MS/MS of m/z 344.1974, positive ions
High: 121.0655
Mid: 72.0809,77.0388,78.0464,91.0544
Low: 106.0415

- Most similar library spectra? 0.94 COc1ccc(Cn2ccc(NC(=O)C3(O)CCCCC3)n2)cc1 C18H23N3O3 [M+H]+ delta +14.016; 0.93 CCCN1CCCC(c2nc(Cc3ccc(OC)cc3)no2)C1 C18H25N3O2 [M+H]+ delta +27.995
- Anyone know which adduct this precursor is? [M+H]+
- Neutral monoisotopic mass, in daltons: 343.1896
- Formula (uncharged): C19H25N3O3
- Structurally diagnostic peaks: 121.0655 = methoxybenzyl; 91.0544 = benzyl/tropylium; 77.0388 = phenyl
- Structure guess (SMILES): COc1ccc(CCC(=O)NC(c2nc(C3CC3)no2)C(C)C)cc1
- Instrument: Bruker timsTOF Pro 2
- Which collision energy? 60 eV
- CCS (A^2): 179.0
